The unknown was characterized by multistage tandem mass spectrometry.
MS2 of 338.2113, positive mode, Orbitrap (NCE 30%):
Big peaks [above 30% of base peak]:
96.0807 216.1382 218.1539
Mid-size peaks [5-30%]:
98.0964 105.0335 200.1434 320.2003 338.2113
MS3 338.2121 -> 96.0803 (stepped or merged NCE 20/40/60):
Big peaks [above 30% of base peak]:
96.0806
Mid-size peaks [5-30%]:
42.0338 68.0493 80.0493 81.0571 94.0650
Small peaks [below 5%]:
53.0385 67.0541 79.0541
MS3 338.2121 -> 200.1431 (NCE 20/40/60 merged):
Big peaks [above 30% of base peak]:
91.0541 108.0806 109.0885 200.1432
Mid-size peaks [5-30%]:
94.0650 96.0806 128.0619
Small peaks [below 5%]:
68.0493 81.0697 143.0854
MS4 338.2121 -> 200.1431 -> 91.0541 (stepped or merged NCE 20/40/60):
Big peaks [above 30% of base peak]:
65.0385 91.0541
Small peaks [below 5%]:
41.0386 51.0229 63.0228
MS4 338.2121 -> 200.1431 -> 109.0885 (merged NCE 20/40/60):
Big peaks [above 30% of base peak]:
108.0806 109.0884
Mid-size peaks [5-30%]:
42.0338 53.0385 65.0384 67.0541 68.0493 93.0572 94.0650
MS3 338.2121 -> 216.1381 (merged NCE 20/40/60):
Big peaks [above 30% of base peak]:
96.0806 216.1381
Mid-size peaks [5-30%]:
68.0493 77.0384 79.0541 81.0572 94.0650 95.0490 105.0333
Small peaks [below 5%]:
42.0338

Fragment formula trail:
C22H28NO2+ -(C16H18O2)-> C6H10N+
C22H28NO2+ -(C8H10O2)-> C14H18N+ -(C7H11N)-> C7H7+
C22H28NO2+ -(C8H10O2)-> C14H18N+ -(C7H7)-> C7H11N+
C22H28NO2+ -(C8H10O)-> C14H18NO+
Adduct	[M+H]+
Formula	C22H27NO2
Class	Organooxygen compounds / Carbonyl compounds
Smiles	C1CCC(CC(=O)c2ccccc2)N(C)C1CC(O)c1ccccc1
Name	lobeline
Main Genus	Lobelia
